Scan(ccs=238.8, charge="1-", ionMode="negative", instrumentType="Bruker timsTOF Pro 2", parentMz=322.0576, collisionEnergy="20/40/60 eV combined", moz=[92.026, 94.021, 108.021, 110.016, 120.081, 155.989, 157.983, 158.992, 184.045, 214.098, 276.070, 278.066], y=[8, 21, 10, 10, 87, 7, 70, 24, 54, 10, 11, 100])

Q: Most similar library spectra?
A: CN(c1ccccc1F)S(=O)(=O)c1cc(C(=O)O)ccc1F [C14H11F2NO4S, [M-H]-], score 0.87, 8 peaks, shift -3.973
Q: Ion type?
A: [M-H]-
Q: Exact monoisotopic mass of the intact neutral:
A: 323.0628
Q: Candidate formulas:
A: C12H15F2NO5S (+3.0 ppm), C15H14FNO4S (+6.6 ppm), C14H20Cl2FNS (-8.9 ppm); 72 CHNOPSFCl formulas within 10 ppm
Q: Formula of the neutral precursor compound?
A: C15H14FNO4S
Q: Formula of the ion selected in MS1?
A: C15H13FNO4S-
Q: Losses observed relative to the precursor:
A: CO2 (carbon dioxide) to 278.066
Q: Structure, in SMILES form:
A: Cc1ccc(N(C)S(=O)(=O)c2ccc(F)c(C(=O)O)c2)cc1
